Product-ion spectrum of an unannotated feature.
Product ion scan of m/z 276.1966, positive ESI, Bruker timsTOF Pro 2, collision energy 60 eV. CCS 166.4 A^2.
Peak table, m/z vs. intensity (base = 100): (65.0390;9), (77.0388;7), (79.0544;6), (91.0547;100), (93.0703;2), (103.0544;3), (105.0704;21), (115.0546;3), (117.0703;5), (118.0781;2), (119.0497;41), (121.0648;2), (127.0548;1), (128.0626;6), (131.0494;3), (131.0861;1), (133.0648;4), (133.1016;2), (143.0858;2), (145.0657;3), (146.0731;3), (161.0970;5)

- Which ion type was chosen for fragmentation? [M+H]+
- Formula: C17H25NO2
- SMILES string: CC1(C)Cc2cccc(CNCC3(CCO)CC3)c2O1
